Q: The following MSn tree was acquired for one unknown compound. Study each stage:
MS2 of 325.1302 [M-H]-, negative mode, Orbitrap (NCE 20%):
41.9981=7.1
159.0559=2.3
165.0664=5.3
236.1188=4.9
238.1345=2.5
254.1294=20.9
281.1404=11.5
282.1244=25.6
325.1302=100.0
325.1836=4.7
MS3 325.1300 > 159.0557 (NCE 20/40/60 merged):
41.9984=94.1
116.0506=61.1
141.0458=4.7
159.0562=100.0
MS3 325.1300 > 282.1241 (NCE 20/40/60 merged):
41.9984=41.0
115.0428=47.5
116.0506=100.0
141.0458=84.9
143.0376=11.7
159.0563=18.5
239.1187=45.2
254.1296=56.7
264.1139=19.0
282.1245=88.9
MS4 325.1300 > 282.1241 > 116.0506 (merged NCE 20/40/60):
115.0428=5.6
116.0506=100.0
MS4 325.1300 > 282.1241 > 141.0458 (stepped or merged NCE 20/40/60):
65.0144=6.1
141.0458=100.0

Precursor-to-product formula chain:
C17H17N4O3- -(C8H10N2O2)-> C9H7N2O-
C17H17N4O3- -(CHNO)-> C16H16N3O2- -(C8H10N2O2)-> C8H6N-
C17H17N4O3- -(CHNO)-> C16H16N3O2- -(C7H11NO2)-> C9H5N2-
FORMULA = C17H18N4O3
SMILES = O=C1NC(=O)C2(CCCCC2NC(=O)c2cc3ccccc3[nH]2)N1
